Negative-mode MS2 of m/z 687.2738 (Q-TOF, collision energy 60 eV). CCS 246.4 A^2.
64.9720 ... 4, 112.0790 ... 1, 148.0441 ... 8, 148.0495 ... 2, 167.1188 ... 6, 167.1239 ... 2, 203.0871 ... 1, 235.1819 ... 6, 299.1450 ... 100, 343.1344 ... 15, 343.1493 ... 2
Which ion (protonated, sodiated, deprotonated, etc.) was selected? [2M-H]-
Monoisotopic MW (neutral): 344.1406
Give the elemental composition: C15H24N2O5S
Report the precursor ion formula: C30H47N4O10S2-
What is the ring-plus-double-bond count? 5
Detected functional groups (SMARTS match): carboxylic acid; amide; sulfonamide; piperidine
Proposed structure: O=C(O)C1CCCN(S(=O)(=O)C2CN(C(=O)C3CCCC3)C2)C1
